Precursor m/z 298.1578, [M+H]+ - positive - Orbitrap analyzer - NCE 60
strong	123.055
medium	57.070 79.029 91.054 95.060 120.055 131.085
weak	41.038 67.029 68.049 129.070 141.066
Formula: C14H23N3O2S. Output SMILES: CCc1c(C(=O)N2CC[S+]([O-])CC2)cnn1CC(C)C. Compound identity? 4-[5-ethyl-1-(2-methylpropyl)-1H-pyrazole-4-carbonyl]-1lambda4-thiomorpholin-1-one.
